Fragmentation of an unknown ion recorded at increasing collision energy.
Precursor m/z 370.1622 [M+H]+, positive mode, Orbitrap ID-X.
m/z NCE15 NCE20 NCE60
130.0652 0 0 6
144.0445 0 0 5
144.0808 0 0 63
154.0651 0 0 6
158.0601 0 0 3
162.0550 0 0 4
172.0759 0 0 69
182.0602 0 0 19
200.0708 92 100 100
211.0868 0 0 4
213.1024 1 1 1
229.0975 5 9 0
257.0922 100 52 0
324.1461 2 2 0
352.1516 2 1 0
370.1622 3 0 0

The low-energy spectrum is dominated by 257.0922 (C14H13N2O3+), the high-energy spectrum by 200.0708 (C12H10NO2+).
Main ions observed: 257.0922 C14H13N2O3+, 200.0708 C12H10NO2+, 182.0602 C12H8NO+, 172.0759 C11H10NO+, 144.0808 C10H10N+. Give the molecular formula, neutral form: C17H19N7O3. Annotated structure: CC12CCC(=O)N1c1ccccc1C(=O)N2CC(=O)NCCn1ncnn1.
